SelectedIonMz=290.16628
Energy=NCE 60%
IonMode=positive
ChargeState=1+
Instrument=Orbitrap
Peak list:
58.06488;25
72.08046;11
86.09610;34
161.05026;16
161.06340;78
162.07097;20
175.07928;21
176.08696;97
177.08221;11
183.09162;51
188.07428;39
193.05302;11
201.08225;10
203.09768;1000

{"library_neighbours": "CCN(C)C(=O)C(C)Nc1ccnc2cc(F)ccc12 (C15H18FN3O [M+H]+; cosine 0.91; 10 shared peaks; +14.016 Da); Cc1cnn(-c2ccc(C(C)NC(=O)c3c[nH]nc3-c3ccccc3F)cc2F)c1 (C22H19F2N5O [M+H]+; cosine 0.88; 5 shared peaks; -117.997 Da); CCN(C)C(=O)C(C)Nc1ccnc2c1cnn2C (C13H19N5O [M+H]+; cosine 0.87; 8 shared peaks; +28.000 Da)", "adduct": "[M+H]+", "formula": "C16H20FN3O", "fragments": "203.09768 C12H12FN2+, 188.07428 C11H9FN2+, 183.09162 C12H11N2+, 161.06340 C10H8FN+, 86.09610 C5H12N+", "smiles": "CCN(C)C(=O)C(C)Nc1cc(C)nc2ccc(F)cc12"}
